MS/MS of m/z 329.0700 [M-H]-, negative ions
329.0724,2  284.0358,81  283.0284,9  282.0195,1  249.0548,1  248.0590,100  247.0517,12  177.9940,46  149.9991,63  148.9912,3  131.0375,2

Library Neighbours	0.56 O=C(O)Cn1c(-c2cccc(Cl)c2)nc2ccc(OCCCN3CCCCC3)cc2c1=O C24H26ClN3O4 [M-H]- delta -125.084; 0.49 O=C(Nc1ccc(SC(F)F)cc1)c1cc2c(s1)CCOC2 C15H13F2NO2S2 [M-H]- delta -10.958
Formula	C17H15ClN2O3
Precursor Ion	C17H14ClN2O3-
Smiles	O=c1[nH]c(Cc2ccc(OCCO)cc2)nc2ccc(Cl)cc12
Instrument	Bruker timsTOF Pro 2
Collision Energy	40 eV
Ccs	185.2
